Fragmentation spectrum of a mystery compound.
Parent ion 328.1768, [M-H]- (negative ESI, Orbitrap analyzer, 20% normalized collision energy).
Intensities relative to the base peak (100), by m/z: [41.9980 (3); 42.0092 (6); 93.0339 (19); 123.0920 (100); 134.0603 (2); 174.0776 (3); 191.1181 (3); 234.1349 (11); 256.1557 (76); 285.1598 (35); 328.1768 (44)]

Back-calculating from [M-H]-, 328.1768 + 1.0073 yields a neutral mass of 329.1841 Da.
Candidates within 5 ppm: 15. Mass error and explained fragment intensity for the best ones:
C12H23F4N5O +0.6 ppm, 72%
C12H24ClN9 -0.7 ppm, 60%
C17H23N5O2 -3.3 ppm, 100%
Formula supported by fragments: C17H23N5O2, -3.3 ppm, RDBE 9.
Assigned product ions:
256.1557 C14H18N5-, loss of C3H4O2
234.1349 C11H16N5O-, loss of C6H6O
93.0339 C6H5O-, loss of C11H17N5O
Observed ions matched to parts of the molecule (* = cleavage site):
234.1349 *C(C)C(=O)NCc1nnnn1C1CCCCC1
93.0339 *Oc1ccccc1
Our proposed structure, c1cccc(OC(C)C(=O)NCc2nnnn2C2CCCCC2)c1, matches the formula C17H23N5O2.
